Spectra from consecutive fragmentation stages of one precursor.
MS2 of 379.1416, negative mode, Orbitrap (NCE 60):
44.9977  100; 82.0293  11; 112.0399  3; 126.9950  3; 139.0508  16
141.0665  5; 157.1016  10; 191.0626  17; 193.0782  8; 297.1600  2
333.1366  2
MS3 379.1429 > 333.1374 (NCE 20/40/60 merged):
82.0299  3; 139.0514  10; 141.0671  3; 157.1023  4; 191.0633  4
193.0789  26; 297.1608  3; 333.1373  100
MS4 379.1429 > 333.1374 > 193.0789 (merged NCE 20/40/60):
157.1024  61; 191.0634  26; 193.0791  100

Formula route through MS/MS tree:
C19H24ClN2O4- -(CH2O2)-> C18H22ClN2O2- -(C6H8N2O2)-> C12H14Cl-
ADDUCT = [M+HCOO]-
FORMULA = C18H23ClN2O2
NAME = N-{[1-(4-chlorophenyl)cyclohexyl]methyl}-5-oxopyrrolidine-2-carboxamide
SMILES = O=C1CCC(C(=O)NCC2(c3ccc(Cl)cc3)CCCCC2)N1
